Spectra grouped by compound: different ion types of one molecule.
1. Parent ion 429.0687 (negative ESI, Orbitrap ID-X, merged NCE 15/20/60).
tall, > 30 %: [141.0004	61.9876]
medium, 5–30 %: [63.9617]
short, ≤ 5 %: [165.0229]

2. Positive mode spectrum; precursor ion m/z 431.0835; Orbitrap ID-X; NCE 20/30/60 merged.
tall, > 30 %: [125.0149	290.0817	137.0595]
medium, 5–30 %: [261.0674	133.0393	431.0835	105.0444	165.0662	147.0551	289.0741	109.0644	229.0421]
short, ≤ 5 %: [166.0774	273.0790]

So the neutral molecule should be 430.0760 from 429.0687 as [M-H]-, 430.0762 from 431.0835 as [M+H]+.
{"formula": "C21H19ClN2O4S", "fragments": "from the [M+H]+ precursor, 165.0662 C8H9N2O2+, 147.0551 C8H7N2O+, 137.0595 C8H9O2+, 133.0393 C7H5N2O+, 125.0149 C7H6Cl+", "smiles": "COc1cccc(C=NNS(=O)(=O)c2ccccc2)c1OCc1cccc(Cl)c1", "name": "N'-{2-[(3-chlorobenzyl)oxy]-3-methoxybenzylidene}benzenesulfonohydrazide"}
